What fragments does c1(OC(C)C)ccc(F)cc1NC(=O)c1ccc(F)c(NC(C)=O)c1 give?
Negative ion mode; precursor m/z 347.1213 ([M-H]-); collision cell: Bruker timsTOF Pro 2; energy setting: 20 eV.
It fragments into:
152.0152  7
263.0644  2
284.0604  20
285.0687  24
304.0668  36
305.0752  33
305.1106  2
327.1160  52
347.1216  100
